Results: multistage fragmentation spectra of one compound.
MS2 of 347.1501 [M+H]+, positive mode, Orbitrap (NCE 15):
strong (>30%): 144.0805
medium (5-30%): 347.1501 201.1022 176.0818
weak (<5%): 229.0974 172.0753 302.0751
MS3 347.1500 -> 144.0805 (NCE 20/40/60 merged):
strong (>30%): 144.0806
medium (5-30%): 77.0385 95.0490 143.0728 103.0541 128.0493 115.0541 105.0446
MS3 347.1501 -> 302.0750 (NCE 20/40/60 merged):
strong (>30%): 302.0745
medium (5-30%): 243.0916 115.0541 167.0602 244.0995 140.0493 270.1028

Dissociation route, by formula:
C20H19N4O2+ -(C10H9N3O2)-> C10H10N+
FORMULA	C20H18N4O2
SMILES	c1cccc2c(CC(=O)NCc3nc(-c4ccccc4)no3)cn(C)c12
